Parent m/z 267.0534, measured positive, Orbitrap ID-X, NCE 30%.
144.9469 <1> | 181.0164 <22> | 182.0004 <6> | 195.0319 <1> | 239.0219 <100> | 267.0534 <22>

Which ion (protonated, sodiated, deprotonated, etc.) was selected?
[M+H]+
Candidate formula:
C12H11ClN2O3
Elemental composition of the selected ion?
C12H12ClN2O3+
Peak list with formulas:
239.0219 C10H8ClN2O3+, 181.0164 C8H6ClN2O+
Structure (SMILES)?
CCOC(=O)Cn1cnc2cc(Cl)ccc2c1=O
